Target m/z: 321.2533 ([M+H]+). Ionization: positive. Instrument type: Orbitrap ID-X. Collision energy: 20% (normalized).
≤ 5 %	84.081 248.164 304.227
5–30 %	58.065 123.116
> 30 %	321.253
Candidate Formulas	C19H32N2O2 (-1.1 ppm), C14H33ClN6 (+1.6 ppm), C16H33FN2O3 (-4.7 ppm); 5 CHNOPSFCl formulas within 5 ppm
Formula	C19H32N2O2
Fragments	304.227 C19H30NO2+; 248.164 C15H22NO2+; 123.116 C9H15+; 58.065 C3H8N+
Smiles	C12CCCC(CC(C(=O)NC3CC(C)(C)NC(C)(C)C3)C1)C2=O
Name	9-oxo-N-(2,2,6,6-tetramethyl-4-piperidinyl)bicyclo[3.3.1]nonane-3-carboxamide
